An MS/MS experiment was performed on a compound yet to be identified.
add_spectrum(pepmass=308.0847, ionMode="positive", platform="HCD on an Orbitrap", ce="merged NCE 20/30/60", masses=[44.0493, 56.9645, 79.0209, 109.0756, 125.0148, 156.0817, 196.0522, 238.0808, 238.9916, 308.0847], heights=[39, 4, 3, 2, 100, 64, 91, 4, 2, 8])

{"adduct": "[M+H]+", "formula": "C16H15ClFNO2", "groups": "amide, benzene ring, aryl fluoride, aryl chloride", "smiles": "C(COc1ccc(F)cc1)NC(=O)Cc1ccc(Cl)cc1"}
